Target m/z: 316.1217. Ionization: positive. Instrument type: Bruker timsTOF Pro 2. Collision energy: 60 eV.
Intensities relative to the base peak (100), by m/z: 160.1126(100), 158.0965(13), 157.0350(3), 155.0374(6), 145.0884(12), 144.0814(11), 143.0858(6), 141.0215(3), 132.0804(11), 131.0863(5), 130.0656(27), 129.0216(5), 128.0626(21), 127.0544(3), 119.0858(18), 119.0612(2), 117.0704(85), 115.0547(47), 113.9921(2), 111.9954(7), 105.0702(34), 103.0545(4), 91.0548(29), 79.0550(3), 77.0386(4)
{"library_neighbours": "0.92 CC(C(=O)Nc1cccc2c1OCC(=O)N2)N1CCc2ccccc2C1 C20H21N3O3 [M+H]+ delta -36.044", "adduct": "[M+H]+", "candidate_formulas": "C17H18ClN3O (+1.9 ppm), C11H19F2NO7 (+4.6 ppm), C15H22FNOS2 (+5.5 ppm); 43 CHNOPSFCl formulas within 10 ppm", "formula": "C17H18ClN3O", "smiles": "CC(C(=O)Nc1ccc(Cl)cn1)N1CCc2ccccc2C1"}
